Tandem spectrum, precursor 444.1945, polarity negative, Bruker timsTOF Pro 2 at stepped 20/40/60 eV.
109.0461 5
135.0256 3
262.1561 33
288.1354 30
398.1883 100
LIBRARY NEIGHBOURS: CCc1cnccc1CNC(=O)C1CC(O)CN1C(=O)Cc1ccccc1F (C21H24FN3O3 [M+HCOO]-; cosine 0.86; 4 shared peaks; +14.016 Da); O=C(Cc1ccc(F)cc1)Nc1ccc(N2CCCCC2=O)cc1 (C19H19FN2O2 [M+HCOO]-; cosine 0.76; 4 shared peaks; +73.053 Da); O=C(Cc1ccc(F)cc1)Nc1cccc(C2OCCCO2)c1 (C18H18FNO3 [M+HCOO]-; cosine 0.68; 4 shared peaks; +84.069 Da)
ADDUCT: [M+HCOO]-
FORMULA: C22H26FN3O3
FRAGMENTS: 398.1883 C22H25FN3O3-; 288.1354 C15H18N3O3-; 262.1561 C14H20N3O2-; 109.0461 C7H6F-
NEUTRAL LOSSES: CH2O2 (formic acid from the adduct) to 398.1883
SMILES: COc1ccccc1N1CCC(NC(=O)CNC(=O)Cc2cccc(F)c2)CC1
NAME: 2-(3-fluorophenyl)-N-({[1-(2-methoxyphenyl)piperidin-4-yl]carbamoyl}methyl)acetamide
